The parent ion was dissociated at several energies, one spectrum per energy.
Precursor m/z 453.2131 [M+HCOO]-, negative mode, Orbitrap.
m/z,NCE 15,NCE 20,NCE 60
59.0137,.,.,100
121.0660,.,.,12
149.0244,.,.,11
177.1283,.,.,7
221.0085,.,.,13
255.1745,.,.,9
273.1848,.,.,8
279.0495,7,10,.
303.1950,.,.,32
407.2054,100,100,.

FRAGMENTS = 303.1950 C19H27O3-, 149.0244 C8H5O3-, 121.0660 C8H9O-, 59.0137 C2H3O2-
FORMULA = C22H32O7
CLASS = Organoheterocyclic compounds / Naphthofurans
SMILES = CC(=O)OC1C(O)C2C(C)C3=CC(=O)OC3(O)CC2C2(C)CCCC(C)(CO)C12
